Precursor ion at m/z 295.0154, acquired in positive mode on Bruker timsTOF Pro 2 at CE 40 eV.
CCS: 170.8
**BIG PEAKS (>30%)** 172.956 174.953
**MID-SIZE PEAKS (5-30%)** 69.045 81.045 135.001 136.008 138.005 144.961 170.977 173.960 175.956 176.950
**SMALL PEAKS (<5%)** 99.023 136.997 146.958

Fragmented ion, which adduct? [M+H]+. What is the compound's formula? C12H8Cl2N4O. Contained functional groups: benzene ring, imidazole, aryl chloride. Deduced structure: c1(-c2nnc(Cn3ccnc3)o2)ccc(Cl)cc1Cl. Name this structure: 2-(2,4-dichlorophenyl)-5-[(1H-imidazol-1-yl)methyl]-1,3,4-oxadiazole.
